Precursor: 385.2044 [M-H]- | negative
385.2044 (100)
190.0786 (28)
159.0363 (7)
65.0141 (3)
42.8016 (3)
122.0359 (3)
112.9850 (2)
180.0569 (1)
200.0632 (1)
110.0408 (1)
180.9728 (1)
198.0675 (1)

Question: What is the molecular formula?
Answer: C21H27FN4O2
Question: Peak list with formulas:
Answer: 190.0786 C10H9FN3-; 159.0363 C9H4FN2-
Question: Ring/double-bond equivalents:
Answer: 10
Question: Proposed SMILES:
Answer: Cc1cc(NC(=O)CNC2CCCC23CCOCC3)n(-c2ccc(F)cc2)n1
Question: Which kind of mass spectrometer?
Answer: Orbitrap ID-X
Question: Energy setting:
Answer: merged NCE 20/60
